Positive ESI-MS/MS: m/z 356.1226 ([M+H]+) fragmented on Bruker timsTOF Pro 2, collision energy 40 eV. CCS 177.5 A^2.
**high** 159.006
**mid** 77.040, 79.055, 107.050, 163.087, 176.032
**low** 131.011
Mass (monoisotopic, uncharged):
355.1144
Peak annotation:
176.032 C7H5F3NO+, 159.006 C7H2F3O+, 131.011 C6H2F3+
Elemental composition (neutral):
C16H16F3N3O3
Best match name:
2,3,4-trifluoro-N-{[(1R,2R,4S)-2-hydroxy-4-(3-methyl-1,2,4-oxadiazol-5-yl)cyclopentyl]methyl}benzamide
Propose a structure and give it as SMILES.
Cc1noc(C2CC(O)C(CNC(=O)c3ccc(F)c(F)c3F)C2)n1
